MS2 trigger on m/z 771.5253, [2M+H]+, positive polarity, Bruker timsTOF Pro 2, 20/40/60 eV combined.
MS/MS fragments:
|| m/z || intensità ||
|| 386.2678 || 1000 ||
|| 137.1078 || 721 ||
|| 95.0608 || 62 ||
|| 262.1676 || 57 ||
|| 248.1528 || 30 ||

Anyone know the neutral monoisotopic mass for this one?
385.2590
What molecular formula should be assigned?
C20H31N7O
What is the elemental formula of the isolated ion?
C40H63N14O2+
Notes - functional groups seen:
amide, secondary amine, pyrrolidine, pyrazole, pyrimidine
Elucidated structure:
CNC(=O)c1nc(C)c(C)c(N2CCC(NCc3cn(C(C)C)nc3C)C2)n1
